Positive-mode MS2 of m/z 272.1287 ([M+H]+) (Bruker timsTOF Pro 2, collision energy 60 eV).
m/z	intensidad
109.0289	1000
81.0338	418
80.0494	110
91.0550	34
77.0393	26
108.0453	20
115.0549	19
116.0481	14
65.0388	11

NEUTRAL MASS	271.1208
PRECURSOR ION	C16H18NO3+
FRAGMENTS	109.0289 C6H5O2+, 91.0550 C7H7+, 81.0338 C5H5O+, 80.0494 C5H6N+
DIAGNOSTIC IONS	77.0393 = phenyl
FORMULA	C16H17NO3
RDBE	9
GROUPS	amide; benzene ring; furan
SMILES	O=C(Nc1ccccc1OCC1CC1)c1coc(C)c1
NAME	N-[2-(cyclopropylmethoxy)phenyl]-5-methylfuran-3-carboxamide
